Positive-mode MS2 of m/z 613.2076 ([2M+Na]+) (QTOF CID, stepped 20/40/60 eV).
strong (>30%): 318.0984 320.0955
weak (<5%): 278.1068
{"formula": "C14H18ClN3O2"}
